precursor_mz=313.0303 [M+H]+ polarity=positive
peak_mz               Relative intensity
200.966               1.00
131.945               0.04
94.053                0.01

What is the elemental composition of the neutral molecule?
C11H13BrN4O2
Major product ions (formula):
200.966 C6H6BrN2O+
Sum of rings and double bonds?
7
2D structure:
n1cc(CC)oc1NC(=O)c1nn(C)c(C)c1Br
Name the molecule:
4-bromo-N-(5-ethyl-1,3-oxazol-2-yl)-1,5-dimethyl-1H-pyrazole-3-carboxamide
MS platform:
Bruker timsTOF Pro 2
Energy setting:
40 eV
